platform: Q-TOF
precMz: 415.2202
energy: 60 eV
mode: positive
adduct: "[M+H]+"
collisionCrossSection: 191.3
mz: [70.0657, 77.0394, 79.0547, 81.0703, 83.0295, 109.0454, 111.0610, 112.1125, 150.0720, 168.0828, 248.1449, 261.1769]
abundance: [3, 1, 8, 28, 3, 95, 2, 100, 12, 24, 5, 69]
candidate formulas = C16H30ClF3N6O (+1.8 ppm), C18H36ClFN2O3S (+2.4 ppm), C24H28F2N2O2 (+2.5 ppm), C22H30N4O2S (+9.6 ppm); 92 CHNOPSFCl formulas within 10 ppm
formula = C24H28F2N2O2
diagnostic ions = 109.0454 = fluorobenzyl
smiles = c1ccc(F)cc1CC(=O)N(C)C1CCCCC1N(C)C(=O)Cc1cccc(F)c1
